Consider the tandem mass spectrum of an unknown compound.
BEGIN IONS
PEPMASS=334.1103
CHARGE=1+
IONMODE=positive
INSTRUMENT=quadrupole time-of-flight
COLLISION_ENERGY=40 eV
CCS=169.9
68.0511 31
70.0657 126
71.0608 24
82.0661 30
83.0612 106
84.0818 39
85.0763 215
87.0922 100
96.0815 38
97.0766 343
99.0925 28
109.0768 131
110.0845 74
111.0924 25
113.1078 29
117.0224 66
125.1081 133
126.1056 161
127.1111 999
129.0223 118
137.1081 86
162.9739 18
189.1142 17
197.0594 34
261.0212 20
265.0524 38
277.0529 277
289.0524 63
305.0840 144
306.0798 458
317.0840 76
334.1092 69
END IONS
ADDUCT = [M+H]+
PRECURSOR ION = C12H21ClN5O2S+
NEUTRAL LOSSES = C2H4 (ethylene) to 306.0798
DIAGNOSTIC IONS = 70.0657 = pyrrolinium (proline/pyrrolidine immonium)
FORMULA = C12H20ClN5O2S
SMILES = C1CNCC1N1CCN(S(=O)(=O)c2c(Cl)cnn2C)CC1
